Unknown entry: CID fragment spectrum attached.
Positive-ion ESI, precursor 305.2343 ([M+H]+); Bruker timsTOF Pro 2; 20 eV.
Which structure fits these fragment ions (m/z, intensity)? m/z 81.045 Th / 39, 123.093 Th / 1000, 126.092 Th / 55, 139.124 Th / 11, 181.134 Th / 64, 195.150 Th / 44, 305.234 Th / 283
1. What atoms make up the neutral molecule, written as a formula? C17H28N4O
2. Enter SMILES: CCCn1cc(CN2CCCC2CN(C(C)=O)C2CC2)cn1
